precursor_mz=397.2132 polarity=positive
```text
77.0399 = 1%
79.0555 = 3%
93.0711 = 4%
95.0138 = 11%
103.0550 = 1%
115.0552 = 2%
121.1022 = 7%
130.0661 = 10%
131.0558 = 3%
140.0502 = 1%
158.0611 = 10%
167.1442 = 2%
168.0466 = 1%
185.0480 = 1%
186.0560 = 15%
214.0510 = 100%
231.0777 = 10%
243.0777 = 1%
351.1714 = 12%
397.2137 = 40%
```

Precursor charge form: [M+H]+. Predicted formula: C23H28N2O4. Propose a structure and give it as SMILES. CCOC1CC(NC(=O)c2cccc(NC(=O)c3ccco3)c2)C12CCCCC2. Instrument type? Bruker timsTOF Pro 2. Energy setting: 20/40/60 eV combined. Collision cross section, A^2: 204.1.
